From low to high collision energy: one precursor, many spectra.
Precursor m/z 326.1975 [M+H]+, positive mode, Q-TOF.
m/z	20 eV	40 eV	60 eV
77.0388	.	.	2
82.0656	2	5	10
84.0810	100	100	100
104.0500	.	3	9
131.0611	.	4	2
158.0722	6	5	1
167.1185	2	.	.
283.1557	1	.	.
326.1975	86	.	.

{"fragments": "84.0810 C5H10N+, 82.0656 C5H8N+", "formula": "C18H23N5O", "name": "N-cyclopropyl-1-methyl-N-{[4-(1H-1,2,4-triazol-1-yl)phenyl]methyl}pyrrolidine-2-carboxamide", "smiles": "CN1CCCC1C(=O)N(Cc1ccc(-n2cncn2)cc1)C1CC1"}
